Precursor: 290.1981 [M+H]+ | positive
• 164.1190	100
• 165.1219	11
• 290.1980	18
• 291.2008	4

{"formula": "C15H23N5O", "fragments": "164.1190 C9H14N3+", "smiles": "CC(C)(C)c1nnc(CN2CCCC(c3ccn[nH]3)C2)o1", "instrument": "Bruker timsTOF Pro 2", "collision_energy": "20 eV", "ccs": "174.2"}
